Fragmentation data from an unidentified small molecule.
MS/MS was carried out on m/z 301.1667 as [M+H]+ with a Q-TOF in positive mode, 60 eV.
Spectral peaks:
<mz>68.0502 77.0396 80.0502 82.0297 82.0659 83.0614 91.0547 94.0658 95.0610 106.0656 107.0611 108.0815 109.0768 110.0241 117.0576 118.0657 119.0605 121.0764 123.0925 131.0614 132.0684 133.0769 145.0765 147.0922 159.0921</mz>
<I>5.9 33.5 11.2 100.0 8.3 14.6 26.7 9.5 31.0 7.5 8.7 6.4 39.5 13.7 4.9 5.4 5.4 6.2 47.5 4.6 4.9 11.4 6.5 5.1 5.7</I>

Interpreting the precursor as [M+H]+ gives M = 301.1667 - 1.0073, i.e. 300.1594 Da.
Considering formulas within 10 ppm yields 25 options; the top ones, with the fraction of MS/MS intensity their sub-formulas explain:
C13H21FN4O3 -1.2 ppm, 96%
C16H20N4O2 +2.7 ppm, 100%
C9H17FN10O +7.8 ppm, 97%
The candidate C16H20N4O2 wins on explained fragment intensity; error +2.7 ppm, RDBE 9.
Annotated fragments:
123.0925 C7H11N2+, loss of C9H10N2O2
109.0768 C6H9N2+, loss of C10H12N2O2
95.0610 C5H7N2+, loss of C11H14N2O2
82.0297 C4H4NO+, loss of C12H17N3O
77.0396 C6H5+, loss of C10H16N4O2
Compound: Cc1cc(C(=O)N2C3CCC2CC(c2ccnn2C)C3)on1; Formula: C16H20N4O2
